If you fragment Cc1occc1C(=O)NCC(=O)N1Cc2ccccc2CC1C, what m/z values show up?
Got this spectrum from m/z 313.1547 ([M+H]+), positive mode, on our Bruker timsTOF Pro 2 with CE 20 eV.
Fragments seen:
+++ >30% at m/z 148.113.
++ 5-30% at m/z 109.029, 138.056, 166.051.
CCS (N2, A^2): 177.4
